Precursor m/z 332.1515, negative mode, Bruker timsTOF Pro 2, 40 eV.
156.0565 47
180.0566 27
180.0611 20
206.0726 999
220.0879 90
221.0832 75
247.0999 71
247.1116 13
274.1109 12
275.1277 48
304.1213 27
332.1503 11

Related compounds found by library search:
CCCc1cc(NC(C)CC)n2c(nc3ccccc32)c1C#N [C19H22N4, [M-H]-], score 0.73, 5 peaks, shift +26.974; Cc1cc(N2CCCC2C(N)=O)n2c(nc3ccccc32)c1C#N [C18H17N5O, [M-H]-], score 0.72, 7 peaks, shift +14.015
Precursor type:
[M-H]-
Anyone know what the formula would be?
C19H19N5O
Formula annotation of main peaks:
275.1277 C17H15N4-, 247.0999 C15H11N4-, 221.0832 C13H9N4-, 220.0879 C14H10N3-, 206.0726 C13H8N3-
Propose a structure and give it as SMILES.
CNC(=O)C1CCCN1c1cc(C)c(C#N)c2nc3ccccc3n12
